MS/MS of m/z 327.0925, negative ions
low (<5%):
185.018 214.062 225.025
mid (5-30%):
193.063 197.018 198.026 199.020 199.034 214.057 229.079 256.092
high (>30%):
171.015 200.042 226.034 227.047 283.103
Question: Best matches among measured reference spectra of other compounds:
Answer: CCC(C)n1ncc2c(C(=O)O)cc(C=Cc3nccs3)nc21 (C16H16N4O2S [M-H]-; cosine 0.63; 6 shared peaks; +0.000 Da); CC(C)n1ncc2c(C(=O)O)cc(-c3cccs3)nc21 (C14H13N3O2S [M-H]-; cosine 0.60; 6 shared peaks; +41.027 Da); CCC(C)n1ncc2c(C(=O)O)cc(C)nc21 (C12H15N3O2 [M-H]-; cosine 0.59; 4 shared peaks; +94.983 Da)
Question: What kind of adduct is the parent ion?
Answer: [M-H]-
Question: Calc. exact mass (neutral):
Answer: 328.0994
Question: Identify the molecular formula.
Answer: C16H16N4O2S
Question: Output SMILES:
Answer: CCC(C)n1ncc2c(C(=O)O)cc(C=Cc3cncs3)nc21
Question: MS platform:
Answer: Bruker timsTOF Pro 2
Question: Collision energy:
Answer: 40 eV
Question: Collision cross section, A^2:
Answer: 188.5
